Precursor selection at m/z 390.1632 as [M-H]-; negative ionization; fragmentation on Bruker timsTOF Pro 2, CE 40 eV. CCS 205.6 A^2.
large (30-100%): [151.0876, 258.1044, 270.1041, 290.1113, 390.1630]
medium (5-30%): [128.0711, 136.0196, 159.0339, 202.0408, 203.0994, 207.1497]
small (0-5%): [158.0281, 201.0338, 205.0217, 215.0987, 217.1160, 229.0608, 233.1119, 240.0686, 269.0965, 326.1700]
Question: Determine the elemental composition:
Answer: C20H23F2N3O3
Question: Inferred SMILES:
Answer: CC(C)(C)n1cc(C(=O)N2CCC(C(=O)O)CC2)c(-c2ccc(F)cc2F)n1
